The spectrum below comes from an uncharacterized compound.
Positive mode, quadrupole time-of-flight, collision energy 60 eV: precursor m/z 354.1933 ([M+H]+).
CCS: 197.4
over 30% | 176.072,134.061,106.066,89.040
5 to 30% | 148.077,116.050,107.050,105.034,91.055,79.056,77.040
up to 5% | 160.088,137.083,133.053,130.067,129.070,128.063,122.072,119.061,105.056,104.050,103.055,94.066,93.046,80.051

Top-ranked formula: C19H23N5O2
Candidate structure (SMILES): CC(=O)NCc1ccc(C(=O)NCc2nnc(C3CC3)n2C2CC2)cc1
